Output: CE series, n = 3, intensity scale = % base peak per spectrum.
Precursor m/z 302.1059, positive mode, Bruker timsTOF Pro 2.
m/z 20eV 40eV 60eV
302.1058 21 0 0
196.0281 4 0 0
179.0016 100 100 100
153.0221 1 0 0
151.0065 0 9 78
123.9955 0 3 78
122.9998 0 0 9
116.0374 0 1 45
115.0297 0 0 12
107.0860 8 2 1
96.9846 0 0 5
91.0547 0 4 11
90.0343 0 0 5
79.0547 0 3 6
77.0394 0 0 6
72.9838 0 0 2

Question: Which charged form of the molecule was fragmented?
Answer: [M+H-H2O]+
Question: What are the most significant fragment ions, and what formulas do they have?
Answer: 179.0016 C8H4ClN2O+, 151.0065 C7H4ClN2+, 116.0374 C7H4N2+, 115.0297 C7H3N2+, 91.0547 C7H7+
Question: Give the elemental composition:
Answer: C16H18ClN3O2
Question: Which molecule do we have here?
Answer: 4-chloro-N-{[1-(1-hydroxycyclobutyl)cyclopropyl]methyl}pyrazolo[1,5-a]pyridine-3-carboxamide
Question: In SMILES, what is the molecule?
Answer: C1CC1(CNC(=O)c1cnn2cccc(Cl)c12)C1(O)CCC1
